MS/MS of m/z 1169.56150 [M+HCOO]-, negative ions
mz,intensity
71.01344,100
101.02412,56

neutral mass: 1124.5615
formula: C53H88O25
class: Steroids and steroid derivatives / Steroidal glycosides
groups: alcohol; methoxy; glycoside; steroid-type tetracycle
smiles: COC1CC(OC2CCC3(C)C(=CCC4C3CCC3(C)C(C(C)O)CCC43O)C2)OC(C)C1OC1OC(C)C(OC2OC(COC3OC(COC4OC(CO)C(O)C(O)C4O)C(O)C(O)C3O)C(O)C(O)C2O)C(OC)C1O
instrument: Orbitrap ID-X
collision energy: NCE 60%
